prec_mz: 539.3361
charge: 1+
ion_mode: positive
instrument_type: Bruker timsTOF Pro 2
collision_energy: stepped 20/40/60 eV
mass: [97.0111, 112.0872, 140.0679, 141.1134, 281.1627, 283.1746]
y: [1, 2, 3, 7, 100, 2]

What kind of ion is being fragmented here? [2M+Na]+
Give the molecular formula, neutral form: C16H22N2O
